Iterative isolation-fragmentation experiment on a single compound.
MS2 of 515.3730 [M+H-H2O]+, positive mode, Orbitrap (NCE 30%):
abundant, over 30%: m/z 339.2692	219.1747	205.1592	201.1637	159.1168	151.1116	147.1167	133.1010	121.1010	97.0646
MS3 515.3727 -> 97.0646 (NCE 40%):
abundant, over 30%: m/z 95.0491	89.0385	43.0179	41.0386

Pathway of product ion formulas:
C32H51O5+ -(C26H42O4)-> C6H9O+
Best-fit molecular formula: C32H52O6. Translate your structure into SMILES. CC(=O)OC(C(O)CC(C)C1=C2CC(O)C3C4(C)CCC(=O)C(C)(C)C4CCC3(C)C2(C)CC1)C(C)(C)O. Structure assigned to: alisol A 24-acetate. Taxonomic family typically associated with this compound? Alismataceae.
